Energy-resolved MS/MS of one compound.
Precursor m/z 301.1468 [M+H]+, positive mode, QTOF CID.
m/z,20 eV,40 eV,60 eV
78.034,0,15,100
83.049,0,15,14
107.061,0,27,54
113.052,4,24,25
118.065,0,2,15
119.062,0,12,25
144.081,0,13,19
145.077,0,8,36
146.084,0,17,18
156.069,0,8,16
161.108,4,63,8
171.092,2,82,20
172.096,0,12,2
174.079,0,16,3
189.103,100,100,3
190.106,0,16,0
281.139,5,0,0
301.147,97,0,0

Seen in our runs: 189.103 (C11H13N2O+) tops the low-energy scan, 78.034 (C5H4N+) tops the high-energy scan.
1. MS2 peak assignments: 189.103 C11H13N2O+; 174.079 C10H10N2O+; 171.092 C11H11N2+; 161.108 C10H13N2+; 118.065 C8H8N+; 113.052 C5H6FN2+; 107.061 C6H7N2+; 83.049 C5H7O+
2. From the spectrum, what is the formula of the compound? C16H17FN4O
3. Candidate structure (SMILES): CC1CN(c2ccccn2)CC1C(=O)Nc1ccncc1F
